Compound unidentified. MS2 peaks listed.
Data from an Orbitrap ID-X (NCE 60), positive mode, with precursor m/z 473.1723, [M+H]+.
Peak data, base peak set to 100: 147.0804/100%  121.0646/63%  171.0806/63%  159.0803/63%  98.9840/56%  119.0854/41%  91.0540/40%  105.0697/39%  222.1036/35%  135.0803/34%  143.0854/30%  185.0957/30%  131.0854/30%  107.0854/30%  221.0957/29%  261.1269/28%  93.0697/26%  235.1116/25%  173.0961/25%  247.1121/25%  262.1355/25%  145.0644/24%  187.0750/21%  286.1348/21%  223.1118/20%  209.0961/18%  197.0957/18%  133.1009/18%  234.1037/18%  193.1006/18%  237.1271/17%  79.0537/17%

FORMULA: C22H30FO8P
SMILES: CC1CC2C3CCC4=CC(=O)C=CC4(C)C3(F)C(O)CC2(C)C1(O)C(=O)COP(=O)(O)O
